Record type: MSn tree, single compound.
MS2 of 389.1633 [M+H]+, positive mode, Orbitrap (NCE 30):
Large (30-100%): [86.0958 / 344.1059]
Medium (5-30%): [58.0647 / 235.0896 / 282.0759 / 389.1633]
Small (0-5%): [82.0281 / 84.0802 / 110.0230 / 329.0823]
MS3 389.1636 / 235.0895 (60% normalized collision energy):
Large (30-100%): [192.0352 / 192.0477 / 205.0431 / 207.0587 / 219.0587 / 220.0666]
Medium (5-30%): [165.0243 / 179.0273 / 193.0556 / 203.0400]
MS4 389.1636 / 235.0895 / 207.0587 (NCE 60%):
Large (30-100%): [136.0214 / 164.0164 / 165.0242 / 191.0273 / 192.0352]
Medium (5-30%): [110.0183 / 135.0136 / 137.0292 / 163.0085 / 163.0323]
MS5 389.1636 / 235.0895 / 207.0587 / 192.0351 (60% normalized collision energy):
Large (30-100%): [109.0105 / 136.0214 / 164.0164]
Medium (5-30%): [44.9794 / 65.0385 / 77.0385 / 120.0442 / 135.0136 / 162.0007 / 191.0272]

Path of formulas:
C19H25N4O3S+, minus C7H10N2O2 gives C12H15N2OS+, minus C2H4 gives C10H11N2OS+, minus CH3 gives C9H8N2OS+
Deduce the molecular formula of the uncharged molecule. C19H24N4O3S
Structure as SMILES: COc1ccc(C)c2sc(N(CCCN(C)C)C(=O)c3cc(C)no3)nc12
